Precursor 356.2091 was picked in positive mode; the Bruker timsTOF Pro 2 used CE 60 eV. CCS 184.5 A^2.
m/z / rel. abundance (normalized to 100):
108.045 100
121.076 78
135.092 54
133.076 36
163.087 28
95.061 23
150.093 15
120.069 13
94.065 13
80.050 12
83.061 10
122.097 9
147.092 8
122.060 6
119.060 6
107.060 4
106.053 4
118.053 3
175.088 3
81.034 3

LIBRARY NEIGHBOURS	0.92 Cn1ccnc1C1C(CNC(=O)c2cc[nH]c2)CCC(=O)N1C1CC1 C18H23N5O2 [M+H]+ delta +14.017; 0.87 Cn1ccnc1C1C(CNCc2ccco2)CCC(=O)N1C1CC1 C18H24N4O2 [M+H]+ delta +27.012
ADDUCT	[M+H]+
FORMULA	C19H25N5O2
SMILES	Cc1[nH]ccc1C(=O)NCC1CCC(=O)N(C2CC2)C1c1nccn1C
